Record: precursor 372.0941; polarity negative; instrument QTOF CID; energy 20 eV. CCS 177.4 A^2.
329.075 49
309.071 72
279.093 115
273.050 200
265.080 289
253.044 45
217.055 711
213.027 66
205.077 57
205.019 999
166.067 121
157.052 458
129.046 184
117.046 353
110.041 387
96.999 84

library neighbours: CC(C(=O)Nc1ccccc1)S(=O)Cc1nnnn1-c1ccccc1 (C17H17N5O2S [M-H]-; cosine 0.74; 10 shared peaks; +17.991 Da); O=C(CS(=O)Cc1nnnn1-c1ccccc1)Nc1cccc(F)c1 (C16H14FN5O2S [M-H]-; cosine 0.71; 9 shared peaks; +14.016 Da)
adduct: [M-H]-
candidate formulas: C19H20ClN3OS (-0.5 ppm), C17H22ClFNO3P (+1.0 ppm), C17H16FN5O2S (+1.3 ppm), C13H24FNO6S2 (-4.1 ppm), C14H12FN9O3 (-8.9 ppm); 117 CHNOPSFCl formulas within 10 ppm
formula: C17H16FN5O2S
precursor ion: C17H15FN5O2S-
smiles: CC(C(=O)Nc1ccccc1F)S(=O)Cc1nnnn1-c1ccccc1
